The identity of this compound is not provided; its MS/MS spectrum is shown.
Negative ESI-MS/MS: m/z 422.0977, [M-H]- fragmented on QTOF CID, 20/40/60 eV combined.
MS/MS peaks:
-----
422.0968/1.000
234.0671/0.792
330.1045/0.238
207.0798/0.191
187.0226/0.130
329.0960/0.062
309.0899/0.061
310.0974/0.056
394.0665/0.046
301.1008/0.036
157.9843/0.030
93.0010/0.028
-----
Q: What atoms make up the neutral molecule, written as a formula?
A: C22H18FN3O3S
Q: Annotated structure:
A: CCS(=O)(=O)c1ccc(F)c(C(=O)Nc2ccc(-c3nc4ccccc4[nH]3)cc2)c1
